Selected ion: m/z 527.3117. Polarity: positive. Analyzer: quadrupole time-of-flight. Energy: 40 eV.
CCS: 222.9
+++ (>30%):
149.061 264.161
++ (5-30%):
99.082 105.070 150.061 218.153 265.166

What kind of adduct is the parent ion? [2M+H]+. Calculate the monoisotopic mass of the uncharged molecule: 263.1521. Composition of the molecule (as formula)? C15H21NO3. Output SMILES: CC(C)(C)CC(=O)NCc1ccc(CC(=O)O)cc1. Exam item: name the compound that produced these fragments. 2-{4-[(3,3-dimethylbutanamido)methyl]phenyl}acetic acid.
